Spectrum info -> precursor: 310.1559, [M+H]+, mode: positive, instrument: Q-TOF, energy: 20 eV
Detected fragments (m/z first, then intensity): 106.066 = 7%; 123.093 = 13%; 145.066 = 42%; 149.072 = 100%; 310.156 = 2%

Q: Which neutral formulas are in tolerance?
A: C13H22F3N3S (-0.1 ppm), C11H19N9S (+0.7 ppm), C18H19N3O2 (+2.9 ppm); 26 CHNOPSFCl formulas within 10 ppm
Q: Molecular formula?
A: C18H19N3O2
Q: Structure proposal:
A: Cc1c(CNC(=O)NCCc2ccccn2)oc2ccccc12
